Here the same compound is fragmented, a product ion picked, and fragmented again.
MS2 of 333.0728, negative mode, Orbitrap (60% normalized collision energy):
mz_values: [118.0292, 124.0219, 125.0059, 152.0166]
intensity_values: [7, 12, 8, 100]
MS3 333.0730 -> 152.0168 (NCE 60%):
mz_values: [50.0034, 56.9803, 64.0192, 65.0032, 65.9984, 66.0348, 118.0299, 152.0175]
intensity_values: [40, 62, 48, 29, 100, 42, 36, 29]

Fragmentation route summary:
C16H17N2O2S2- -(C9H11NOS)-> C7H6NOS-
Q: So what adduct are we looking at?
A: [M-H]-
Q: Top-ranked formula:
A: C16H18N2O2S2
Q: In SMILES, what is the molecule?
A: CCOC(=O)c1c(NC(=S)Nc2ccccc2)sc(C)c1C
